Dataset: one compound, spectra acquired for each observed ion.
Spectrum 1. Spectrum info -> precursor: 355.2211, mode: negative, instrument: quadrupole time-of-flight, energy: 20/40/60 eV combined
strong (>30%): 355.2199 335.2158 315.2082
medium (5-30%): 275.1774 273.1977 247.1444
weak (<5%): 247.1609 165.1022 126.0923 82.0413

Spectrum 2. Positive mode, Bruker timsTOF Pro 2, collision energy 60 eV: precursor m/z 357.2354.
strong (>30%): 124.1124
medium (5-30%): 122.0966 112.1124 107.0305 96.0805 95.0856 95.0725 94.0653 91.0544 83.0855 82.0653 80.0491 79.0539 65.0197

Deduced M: 356.2284 from 355.2211 as [M-H]-; 356.2281 from 357.2354 as [M+H]+.
Formula	C19H30F2N2O2
Fragments	from the [M-H]- precursor, 335.2158 C19H28FN2O2-; 315.2082 C19H27N2O2-; 275.1774 C16H23N2O2-; 273.1977 C17H25N2O-; 247.1444 C14H19N2O2-
Smiles	C1CC(C(C)C(=O)N2CCC(C3(NC(=O)CC(C)(F)F)CC3)CC2)C1
